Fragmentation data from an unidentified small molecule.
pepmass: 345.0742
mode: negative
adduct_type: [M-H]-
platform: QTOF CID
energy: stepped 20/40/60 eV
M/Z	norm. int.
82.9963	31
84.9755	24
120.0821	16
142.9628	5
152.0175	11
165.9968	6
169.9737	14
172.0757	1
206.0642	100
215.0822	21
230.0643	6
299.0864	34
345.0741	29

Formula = C17H18N2O2S2
Smiles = Cc1ccc(NC(=O)C2CSCN2C(=O)c2cccs2)c(C)c1
